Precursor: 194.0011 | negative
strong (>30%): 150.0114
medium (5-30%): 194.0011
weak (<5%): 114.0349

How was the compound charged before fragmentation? [M-H]-
What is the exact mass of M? 195.0087
From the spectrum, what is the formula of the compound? C9H6ClNO2
Characteristic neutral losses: CO2 (carbon dioxide) to 150.0114
List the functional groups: carboxylic acid; benzene ring; indole; aryl chloride
Record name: 6-Chloroindole-2-carboxylic acid
Structure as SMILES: O=C(O)c1cc2ccc(Cl)cc2[nH]1
Instrument: Orbitrap ID-X
CE: NCE 20%
